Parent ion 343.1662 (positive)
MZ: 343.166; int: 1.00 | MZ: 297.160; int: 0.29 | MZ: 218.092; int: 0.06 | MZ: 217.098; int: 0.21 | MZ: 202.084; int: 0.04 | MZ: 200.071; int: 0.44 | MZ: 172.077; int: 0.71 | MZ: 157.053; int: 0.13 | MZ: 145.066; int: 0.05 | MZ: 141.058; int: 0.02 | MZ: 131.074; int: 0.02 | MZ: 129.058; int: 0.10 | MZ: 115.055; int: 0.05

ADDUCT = [M+H]+
NEUTRAL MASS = 342.1580
FORMULA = C19H22N2O4
FRAGMENTS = 297.160 C18H21N2O2+; 217.098 C12H13N2O2+; 200.071 C12H10NO2+; 172.077 C11H10NO+; 157.053 C10H7NO+
NEUTRAL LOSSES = CH2O2 (formic acid (or H2O + CO)) to 297.160
SMILES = COc1ccc2nc(C)c(C(=O)NC3(C(=O)O)CCCCC3)cc2c1
INSTRUMENT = Bruker timsTOF Pro 2
COLLISION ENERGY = stepped 20/40/60 eV
CCS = 185.8
